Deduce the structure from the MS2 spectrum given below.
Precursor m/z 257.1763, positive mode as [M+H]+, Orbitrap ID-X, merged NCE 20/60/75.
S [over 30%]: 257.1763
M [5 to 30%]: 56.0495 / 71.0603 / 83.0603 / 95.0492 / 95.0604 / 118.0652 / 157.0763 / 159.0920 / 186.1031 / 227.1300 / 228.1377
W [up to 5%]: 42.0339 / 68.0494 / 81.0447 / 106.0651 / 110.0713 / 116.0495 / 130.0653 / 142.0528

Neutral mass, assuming [M+H]+: 257.1763 - 1.0073 = 256.1690 Da.
Entry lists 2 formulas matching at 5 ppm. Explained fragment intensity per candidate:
C15H20N4 +0.9 ppm, 94%
C12H21FN4O -3.6 ppm, 54%
best_formula=C15H20N4 ppm_error=+0.9 rdbe=8
Observed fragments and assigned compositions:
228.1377 C13H16N4+, loss of C2H5
227.1300 C13H15N4+, loss of C2H6
118.0652 C8H8N+, loss of C7H13N3
Structural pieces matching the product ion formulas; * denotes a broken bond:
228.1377 *N(c1ccccc1)c1cc(=NC)n(C)c(C)n1
227.1300 *N(c1ccccc1)c1cc(=NC)n(C)c(C)n1
118.0652 *N(CC)c1ccccc1
Hit: N-ethyl-1,2-dimethyl-6-methylimino-N-phenylpyrimidin-4-amine, C15H20N4, CCN(c1ccccc1)c1cc(=NC)n(C)c(C)n1
